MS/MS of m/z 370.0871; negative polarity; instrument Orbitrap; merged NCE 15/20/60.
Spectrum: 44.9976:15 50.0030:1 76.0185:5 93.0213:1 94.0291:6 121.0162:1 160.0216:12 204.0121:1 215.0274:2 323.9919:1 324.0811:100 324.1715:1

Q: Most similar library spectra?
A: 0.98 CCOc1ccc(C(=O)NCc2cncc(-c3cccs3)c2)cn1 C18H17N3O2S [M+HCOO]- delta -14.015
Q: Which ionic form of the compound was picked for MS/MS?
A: [M+HCOO]-
Q: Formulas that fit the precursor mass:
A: C9H17ClFN7OS (+0.3 ppm), C25H11N (-0.8 ppm), C17H15N3O2S (+1.2 ppm), C16H20ClNO2S (-4.4 ppm); 32 CHNOPSFCl formulas within 5 ppm
Q: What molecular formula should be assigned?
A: C17H15N3O2S
Q: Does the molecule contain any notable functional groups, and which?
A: amide, methoxy, pyridine, thiophene
Q: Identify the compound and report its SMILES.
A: COc1ccc(C(=O)NCc2ccnc(-c3cccs3)c2)cn1
